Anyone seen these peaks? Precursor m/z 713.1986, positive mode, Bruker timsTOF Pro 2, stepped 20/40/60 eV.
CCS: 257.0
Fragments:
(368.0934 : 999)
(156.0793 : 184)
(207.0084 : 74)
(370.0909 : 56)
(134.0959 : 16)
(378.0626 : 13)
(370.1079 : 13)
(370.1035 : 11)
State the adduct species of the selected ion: [2M+Na]+. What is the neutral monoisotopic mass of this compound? 345.1035. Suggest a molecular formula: C18H19NO4S. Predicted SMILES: CN(C(=O)c1cc2c(s1)CCOC2)C(Cc1ccccc1)C(=O)O.
